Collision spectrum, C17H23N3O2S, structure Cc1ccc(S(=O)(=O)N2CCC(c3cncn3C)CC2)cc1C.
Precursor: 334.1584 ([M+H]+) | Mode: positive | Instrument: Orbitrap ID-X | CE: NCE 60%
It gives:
TALL (above 30% of base peak) | 109.0757 [C6H9N2+]	110.0836 [C6H10N2+]	123.0914 [C7H11N2+]
MEDIUM (5-30%) | 83.0600 [C4H7N2+]	96.0679 [C5H8N2+]	105.0696 [C8H9+]	123.0803	133.0758 [C8H9N2+]	137.1072 [C8H13N2+]	164.1182 [C9H14N3+]	169.0318 [C8H9O2S+]	334.1595
SHORT (below 5%) | 79.0539	82.0649 [C5H8N+]	121.0757 [C7H9N2+]	122.0836 [C7H10N2+]	136.0867 [C7H10N3+]	137.0948 [C7H11N3+]	150.1023 [C8H12N3+]
